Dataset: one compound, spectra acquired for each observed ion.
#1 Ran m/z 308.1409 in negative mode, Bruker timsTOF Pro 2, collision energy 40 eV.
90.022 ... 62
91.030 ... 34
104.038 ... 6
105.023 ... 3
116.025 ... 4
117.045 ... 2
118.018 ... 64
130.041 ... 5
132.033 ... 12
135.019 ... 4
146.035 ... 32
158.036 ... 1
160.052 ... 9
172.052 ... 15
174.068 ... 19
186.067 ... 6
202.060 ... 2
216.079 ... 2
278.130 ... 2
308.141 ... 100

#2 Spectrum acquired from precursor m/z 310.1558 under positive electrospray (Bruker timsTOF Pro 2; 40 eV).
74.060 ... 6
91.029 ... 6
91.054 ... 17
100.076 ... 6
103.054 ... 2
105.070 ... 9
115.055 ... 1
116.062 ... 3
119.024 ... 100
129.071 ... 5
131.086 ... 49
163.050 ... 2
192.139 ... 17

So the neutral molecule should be 309.1482 from 308.1409 as [M-H]-, 309.1485 from 310.1558 as [M+H]+.
Formula: C18H19N3O2
Fragments: from the [M+H]+ precursor, 192.139 C12H18NO+, 131.086 C10H11+, 119.024 C6H3N2O+, 105.070 C8H9+, 91.054 C7H7+
Smiles: N#Cc1cc(C(=O)N2CCOC(CCc3ccccc3)C2)c[nH]1
Name: 4-[2-(2-phenylethyl)morpholine-4-carbonyl]-1H-pyrrole-2-carbonitrile
